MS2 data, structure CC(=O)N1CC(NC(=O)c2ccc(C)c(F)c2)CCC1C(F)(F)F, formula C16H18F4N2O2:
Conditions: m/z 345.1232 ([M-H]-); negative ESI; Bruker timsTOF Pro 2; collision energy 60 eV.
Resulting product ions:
strong (>30%): 109.044 109.048 152.051
weak (<5%): 68.995 165.046 295.026
